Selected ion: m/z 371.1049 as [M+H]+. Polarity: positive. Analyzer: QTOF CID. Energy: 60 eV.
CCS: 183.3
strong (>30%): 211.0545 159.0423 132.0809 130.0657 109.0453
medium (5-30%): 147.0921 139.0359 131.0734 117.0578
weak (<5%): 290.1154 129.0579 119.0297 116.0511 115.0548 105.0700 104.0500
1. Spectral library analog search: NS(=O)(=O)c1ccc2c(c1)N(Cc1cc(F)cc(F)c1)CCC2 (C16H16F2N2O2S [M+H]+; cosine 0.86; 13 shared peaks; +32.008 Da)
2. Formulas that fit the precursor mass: C14H16ClF5N4 (-2.0 ppm), C13H17F3N2O7 (-3.1 ppm), C17H17F3N2O2S (+3.6 ppm), C27H14O2 (-4.7 ppm); 143 CHNOPSFCl formulas within 10 ppm
3. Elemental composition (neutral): C17H17F3N2O2S
4. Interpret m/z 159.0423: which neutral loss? C9H12N2O2S
5. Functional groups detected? aniline nitrogen; sulfonamide; benzene ring; trifluoromethyl
6. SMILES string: NS(=O)(=O)c1ccc2c(c1)N(Cc1ccc(C(F)(F)F)cc1)CCC2
